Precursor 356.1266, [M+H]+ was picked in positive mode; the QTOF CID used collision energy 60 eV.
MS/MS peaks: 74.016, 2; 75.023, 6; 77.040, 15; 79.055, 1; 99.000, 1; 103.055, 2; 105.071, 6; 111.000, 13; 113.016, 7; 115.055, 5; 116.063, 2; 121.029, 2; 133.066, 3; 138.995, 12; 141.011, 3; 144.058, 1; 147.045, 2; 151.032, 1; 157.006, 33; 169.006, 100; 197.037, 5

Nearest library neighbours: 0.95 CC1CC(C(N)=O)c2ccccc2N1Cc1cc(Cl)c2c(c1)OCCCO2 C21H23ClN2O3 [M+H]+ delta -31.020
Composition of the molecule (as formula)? C17H22ClNO5
Can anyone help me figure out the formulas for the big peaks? 169.006 C8H6ClO2+; 157.006 C7H6ClO2+; 77.040 C6H5+
How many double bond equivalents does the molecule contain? 7
What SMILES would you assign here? O=C(O)CC1(NCc2cc(Cl)c3c(c2)OCCCO3)CCOCC1
Putative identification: 2-(4-{[(9-chloro-3,4-dihydro-2H-1,5-benzodioxepin-7-yl)methyl]amino}oxan-4-yl)acetic acid
